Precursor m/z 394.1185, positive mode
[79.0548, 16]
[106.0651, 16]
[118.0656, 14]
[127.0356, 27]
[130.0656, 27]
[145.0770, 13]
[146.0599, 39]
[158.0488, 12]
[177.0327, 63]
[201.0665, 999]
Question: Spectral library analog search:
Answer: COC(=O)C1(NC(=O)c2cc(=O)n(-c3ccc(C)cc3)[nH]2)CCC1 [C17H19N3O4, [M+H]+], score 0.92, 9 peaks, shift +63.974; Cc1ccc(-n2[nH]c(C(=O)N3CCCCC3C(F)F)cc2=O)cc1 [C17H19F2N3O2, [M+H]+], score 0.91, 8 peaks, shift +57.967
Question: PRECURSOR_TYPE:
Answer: [M+H]+
Question: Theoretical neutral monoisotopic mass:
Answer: 393.1100
Question: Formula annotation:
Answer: C19H15F4N3O2
Question: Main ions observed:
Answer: 201.0665 C11H9N2O2+; 177.0327 C8H5F4+
Question: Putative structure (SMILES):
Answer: Cc1ccc(-n2[nH]c(C(=O)NC(c3ccc(F)cc3)C(F)(F)F)cc2=O)cc1
Question: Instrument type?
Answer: Bruker timsTOF Pro 2
Question: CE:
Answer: 40 eV
Question: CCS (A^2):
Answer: 196.8
